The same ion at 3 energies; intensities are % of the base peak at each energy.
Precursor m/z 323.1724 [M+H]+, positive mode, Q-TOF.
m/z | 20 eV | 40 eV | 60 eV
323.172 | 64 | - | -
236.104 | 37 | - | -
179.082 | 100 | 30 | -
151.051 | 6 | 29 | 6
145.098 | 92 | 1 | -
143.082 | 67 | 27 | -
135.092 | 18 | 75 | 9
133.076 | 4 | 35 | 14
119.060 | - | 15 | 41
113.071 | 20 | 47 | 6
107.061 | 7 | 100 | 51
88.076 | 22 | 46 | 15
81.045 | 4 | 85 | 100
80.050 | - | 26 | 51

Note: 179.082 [C9H11N2O2+] is the top peak at low CE, replaced by 81.045 [C4H5N2+] once the energy is high.
1. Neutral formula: C15H22N4O4
2. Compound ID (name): 3-(2-methoxyethyl)-1-[(2R,3R)-2-(1H-pyrazol-4-yl)oxane-3-carbonyl]imidazolidin-4-one
3. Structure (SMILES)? COCCN1CN(C(=O)C2CCCOC2c2cn[nH]c2)CC1=O
